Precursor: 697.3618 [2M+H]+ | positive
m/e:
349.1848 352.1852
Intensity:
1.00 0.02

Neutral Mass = 348.1762
Formula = C18H22F2N4O
Instrument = Bruker timsTOF Pro 2
Collision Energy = 20 eV
